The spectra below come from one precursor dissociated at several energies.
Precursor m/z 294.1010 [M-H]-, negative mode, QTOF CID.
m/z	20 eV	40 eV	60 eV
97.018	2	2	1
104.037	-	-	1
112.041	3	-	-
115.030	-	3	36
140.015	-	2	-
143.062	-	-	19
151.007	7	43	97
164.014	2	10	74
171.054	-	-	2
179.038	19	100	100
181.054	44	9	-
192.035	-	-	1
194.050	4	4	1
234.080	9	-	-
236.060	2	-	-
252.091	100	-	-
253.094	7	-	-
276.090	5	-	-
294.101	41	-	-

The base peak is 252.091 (C12H15ClN3O-) when the collision energy is low and 179.038 (C9H8ClN2-) when it is high.
Question: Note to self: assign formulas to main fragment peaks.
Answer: 252.091 C12H15ClN3O-; 181.054 C9H10ClN2-; 179.038 C9H8ClN2-; 151.007 C7H4ClN2-; 143.062 C9H7N2-; 115.030 C7H3N2-
Question: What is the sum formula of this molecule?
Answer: C14H18ClN3O2
Question: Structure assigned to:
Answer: N-[5-chloro-2-(cyclopropylamino)phenyl]-2-(N-methylacetamido)acetamide
Question: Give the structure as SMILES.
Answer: CC(=O)N(C)CC(=O)Nc1cc(Cl)ccc1NC1CC1
